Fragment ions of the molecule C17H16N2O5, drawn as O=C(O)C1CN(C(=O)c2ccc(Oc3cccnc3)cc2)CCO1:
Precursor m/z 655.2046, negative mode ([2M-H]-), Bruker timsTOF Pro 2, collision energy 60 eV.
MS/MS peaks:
+++ over 30%: m/z 327.1002 [C17H15N2O5-]
++ 5 to 30%: m/z 214.0498 [C12H8NO3-]; 239.0836 [C14H11N2O2-]; 257.0946 [C14H13N2O3-]; 283.1083 [C16H15N2O3-]
+ up to 5%: m/z 170.0603 [C11H8NO-]; 297.0878 [C16H13N2O4-]
